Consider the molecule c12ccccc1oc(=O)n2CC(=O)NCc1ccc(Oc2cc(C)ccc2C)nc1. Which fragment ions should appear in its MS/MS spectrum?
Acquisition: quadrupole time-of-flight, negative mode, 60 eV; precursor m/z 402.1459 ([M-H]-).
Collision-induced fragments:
strong (>30%): 120.045 [C7H6NO-] 118.030 [C7H4NO-]
medium (5-30%): 93.035 [C6H5O-] 134.024 [C7H4NO2-]
weak (<5%): 121.065 [C8H9O-] 107.038 [C6H5NO-]
